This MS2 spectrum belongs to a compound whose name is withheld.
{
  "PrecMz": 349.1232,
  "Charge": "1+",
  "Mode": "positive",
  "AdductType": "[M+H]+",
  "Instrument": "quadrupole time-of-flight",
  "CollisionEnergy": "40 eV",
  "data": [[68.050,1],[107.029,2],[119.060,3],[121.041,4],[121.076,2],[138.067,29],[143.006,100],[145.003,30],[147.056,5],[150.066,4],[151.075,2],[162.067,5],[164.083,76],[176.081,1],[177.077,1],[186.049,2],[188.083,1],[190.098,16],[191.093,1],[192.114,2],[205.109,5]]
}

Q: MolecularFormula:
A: C17H18ClFN4O
Q: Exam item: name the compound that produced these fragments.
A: 2-{4-[(2-chloro-4-fluorophenyl)methyl]piperazin-1-yl}pyridine-4-carboxamide
Q: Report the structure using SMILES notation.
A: NC(=O)c1ccnc(N2CCN(Cc3ccc(F)cc3Cl)CC2)c1
